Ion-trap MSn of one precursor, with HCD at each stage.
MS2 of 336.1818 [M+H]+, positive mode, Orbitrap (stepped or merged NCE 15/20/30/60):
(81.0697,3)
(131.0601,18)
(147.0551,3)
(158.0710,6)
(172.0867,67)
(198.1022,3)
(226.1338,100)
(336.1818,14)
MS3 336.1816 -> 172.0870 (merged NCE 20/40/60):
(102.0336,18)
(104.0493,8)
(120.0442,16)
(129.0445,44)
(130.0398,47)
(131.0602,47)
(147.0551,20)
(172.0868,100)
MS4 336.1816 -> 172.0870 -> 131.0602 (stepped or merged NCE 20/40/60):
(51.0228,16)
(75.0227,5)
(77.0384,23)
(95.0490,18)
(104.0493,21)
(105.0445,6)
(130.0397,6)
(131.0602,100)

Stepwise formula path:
C19H22N5O+ -(C9H12N2O)-> C10H10N3+ -(C2H3N)-> C8H7N2+
Q: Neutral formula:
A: C19H21N5O
Q: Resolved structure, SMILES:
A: Cc1cnc(OCC2CCCN(c3cnc4ccccc4n3)C2)nc1
